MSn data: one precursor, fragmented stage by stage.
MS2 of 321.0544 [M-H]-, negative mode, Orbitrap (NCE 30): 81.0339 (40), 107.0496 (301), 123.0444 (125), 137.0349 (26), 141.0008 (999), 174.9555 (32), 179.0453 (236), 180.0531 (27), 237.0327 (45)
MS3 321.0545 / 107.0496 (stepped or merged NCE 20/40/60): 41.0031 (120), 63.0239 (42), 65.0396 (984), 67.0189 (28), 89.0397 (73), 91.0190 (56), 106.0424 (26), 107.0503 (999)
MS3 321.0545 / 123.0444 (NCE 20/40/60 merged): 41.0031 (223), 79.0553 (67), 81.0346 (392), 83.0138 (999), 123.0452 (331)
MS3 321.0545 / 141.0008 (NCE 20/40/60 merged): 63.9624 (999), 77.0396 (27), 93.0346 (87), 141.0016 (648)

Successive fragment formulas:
C14H13N2O5S-, minus C8H8N2O3 gives C6H5O2S-
Question: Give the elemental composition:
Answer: C14H14N2O5S
Question: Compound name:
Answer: N'-[1-(4-hydroxy-6-methyl-2-oxo-2H-pyran-3-yl)ethylidene]benzenesulfonohydrazide
Question: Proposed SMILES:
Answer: CC(=NNS(=O)(=O)c1ccccc1)c1c(O)cc(C)oc1=O
